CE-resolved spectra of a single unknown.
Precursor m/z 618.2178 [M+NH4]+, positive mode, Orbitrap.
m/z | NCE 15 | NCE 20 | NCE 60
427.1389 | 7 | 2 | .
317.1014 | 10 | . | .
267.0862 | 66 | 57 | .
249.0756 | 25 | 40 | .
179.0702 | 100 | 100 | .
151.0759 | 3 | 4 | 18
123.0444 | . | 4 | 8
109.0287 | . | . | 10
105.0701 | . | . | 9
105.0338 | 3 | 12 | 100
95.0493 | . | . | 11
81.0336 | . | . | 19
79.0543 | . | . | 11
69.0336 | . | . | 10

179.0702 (C10H11O3+) rules the low-energy spectrum, and 105.0338 (C7H5O+) rules the high-energy one.
{"formula": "C30H32O13", "class": "Lipids and lipid-like molecules / Prenol lipids", "np_class": "Terpenoids; Monoterpenoids", "smiles": "CC12CC3(O)OC(O1)C1(COC(=O)c4ccc(O)cc4)C3CC21OC1OC(COC(=O)c2ccccc2)C(O)C(O)C1O", "name": "Benzoyloxypaeoniflorin", "main_family": "Paeoniaceae"}
